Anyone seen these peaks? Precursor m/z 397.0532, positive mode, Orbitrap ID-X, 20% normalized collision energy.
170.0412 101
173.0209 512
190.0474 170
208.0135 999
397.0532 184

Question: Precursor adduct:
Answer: [M+H]+
Question: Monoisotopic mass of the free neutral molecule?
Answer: 396.0464
Question: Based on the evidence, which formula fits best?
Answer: C16H11ClF6N2O
Question: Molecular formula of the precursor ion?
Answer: C16H12ClF6N2O+
Question: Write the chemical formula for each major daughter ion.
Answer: 208.0135 C8H6ClF3N+, 190.0474 C8H7F3NO+, 173.0209 C8H4F3O+, 170.0412 C8H6F2NO+
Question: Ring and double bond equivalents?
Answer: 9
Question: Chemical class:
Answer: Benzene and substituted derivatives / Trifluoromethylbenzenes
Question: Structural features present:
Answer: amide, benzene ring, pyridine, trifluoromethyl, aryl chloride
Question: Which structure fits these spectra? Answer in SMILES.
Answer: O=C(NCCc1ncc(C(F)(F)F)cc1Cl)c1ccccc1C(F)(F)F
Question: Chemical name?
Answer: Fluopyram
